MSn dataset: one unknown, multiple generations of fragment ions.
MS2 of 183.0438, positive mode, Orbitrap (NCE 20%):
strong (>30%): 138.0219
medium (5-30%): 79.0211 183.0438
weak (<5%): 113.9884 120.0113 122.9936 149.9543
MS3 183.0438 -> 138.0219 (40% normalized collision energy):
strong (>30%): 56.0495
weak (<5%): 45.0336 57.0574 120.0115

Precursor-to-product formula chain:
C4H11N2O4S+ -(CH3NO)-> C3H8NO3S+
Selected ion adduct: [M+H]+. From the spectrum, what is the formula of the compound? C4H10N2O4S. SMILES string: NC(=O)CNCCS(=O)(=O)O.
